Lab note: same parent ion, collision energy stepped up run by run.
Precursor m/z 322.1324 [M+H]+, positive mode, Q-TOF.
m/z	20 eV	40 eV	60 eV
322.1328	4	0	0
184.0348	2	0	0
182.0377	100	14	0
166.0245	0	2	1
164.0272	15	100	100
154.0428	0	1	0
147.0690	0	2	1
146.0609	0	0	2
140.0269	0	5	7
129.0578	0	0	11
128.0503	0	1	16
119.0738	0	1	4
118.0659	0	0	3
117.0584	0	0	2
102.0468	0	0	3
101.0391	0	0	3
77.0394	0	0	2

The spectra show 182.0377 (C9H9ClNO+) as the strongest signal at low energy, with 164.0272 (C9H7ClN+) taking its place at high energy.
Question: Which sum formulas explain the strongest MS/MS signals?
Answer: 182.0377 C9H9ClNO+; 164.0272 C9H7ClN+; 129.0578 C9H7N+; 128.0503 C9H6N+
Question: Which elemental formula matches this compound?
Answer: C16H20ClN3O2
Question: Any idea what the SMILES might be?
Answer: CCNc1ccc(Cl)cc1C(=O)N1CCN(C2CC2)C(=O)C1
